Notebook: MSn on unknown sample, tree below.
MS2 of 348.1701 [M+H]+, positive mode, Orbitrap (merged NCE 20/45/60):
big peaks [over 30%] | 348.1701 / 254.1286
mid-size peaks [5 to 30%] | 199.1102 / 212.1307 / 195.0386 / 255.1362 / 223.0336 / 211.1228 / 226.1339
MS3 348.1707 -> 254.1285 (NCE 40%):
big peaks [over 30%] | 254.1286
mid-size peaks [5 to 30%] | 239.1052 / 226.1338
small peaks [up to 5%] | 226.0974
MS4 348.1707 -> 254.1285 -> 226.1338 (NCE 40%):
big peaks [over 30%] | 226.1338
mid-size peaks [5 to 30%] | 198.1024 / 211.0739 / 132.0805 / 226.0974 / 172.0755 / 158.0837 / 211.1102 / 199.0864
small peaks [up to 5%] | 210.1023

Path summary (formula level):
C21H22N3O2+ -(C6H6O)-> C15H16N3O+ -(CO)-> C14H16N3+
Formula	C21H21N3O2
Smiles	CC(Oc1ccccc1)C(=O)Nc1cccc(-c2cnc3n2CCC3)c1
